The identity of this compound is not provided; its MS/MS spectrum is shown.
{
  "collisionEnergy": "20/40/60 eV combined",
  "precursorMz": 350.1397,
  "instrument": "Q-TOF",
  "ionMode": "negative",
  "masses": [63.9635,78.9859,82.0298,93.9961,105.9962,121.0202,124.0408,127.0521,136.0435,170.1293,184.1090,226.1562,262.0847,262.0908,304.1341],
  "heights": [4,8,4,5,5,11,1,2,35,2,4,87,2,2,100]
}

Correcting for [M+HCOO]-, the parent compound comes out at 350.1397 - 44.9982 = 305.1415 Da.
For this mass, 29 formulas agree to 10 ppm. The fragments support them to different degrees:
C12H23N3O4S +1.9 ppm, 99%
C13H19N7S -2.5 ppm, 99%
C10H20FN7OS -6.3 ppm, 99%
C12H24ClN5S -8.5 ppm, 99%
Fragment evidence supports C12H23N3O4S and C13H19N7S equally; accepted formula C12H23N3O4S at +1.9 ppm with RDBE 3.
Breaking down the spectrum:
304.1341 C12H22N3O4S-, loss of formic acid from the adduct (CH2O2)
226.1562 C11H20N3O2-, loss of C2H4O4S
136.0435 C4H10NO2S-, loss of C9H14N2O4
121.0202 C3H7NO2S-, loss of C10H17N2O4
78.9859 CH3O2S-, loss of C12H21N3O4
Structural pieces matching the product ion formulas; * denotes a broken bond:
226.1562 *N(CCCNC(=O)C1CCC(=O)N1)C(C)C
136.0435 *N(C(C)C)S(C)(=O)=O
78.9859 *S(C)(=O)=O
Taken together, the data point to CC(C)N(CCCNC(=O)C1CCC(=O)N1)S(C)(=O)=O (C12H23N3O4S).
